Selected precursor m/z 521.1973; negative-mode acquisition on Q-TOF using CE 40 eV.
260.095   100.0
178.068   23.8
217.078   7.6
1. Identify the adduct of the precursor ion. [2M-H]-
2. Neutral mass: 261.1026
3. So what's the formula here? C12H12FN5O
4. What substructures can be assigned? amide, benzene ring, aryl fluoride
5. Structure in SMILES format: O=C(NCc1nnn[nH]1)C1CC1c1ccc(F)cc1
